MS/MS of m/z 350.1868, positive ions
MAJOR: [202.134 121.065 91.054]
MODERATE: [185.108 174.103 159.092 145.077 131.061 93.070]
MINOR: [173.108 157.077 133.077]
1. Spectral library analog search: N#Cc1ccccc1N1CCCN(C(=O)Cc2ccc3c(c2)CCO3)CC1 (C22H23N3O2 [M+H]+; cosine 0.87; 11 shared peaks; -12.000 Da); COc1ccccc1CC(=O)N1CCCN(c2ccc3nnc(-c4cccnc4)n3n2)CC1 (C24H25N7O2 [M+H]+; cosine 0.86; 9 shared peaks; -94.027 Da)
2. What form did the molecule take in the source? [M+H]+
3. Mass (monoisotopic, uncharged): 349.1790
4. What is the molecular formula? C21H23N3O2
5. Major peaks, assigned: 202.134 C12H16N3+, 121.065 C8H9O+, 91.054 C7H7+
6. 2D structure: COc1ccccc1CC(=O)N1CCCN(c2ccccc2C#N)CC1
7. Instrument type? Bruker timsTOF Pro 2
8. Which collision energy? 40 eV
9. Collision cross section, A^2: 180.3
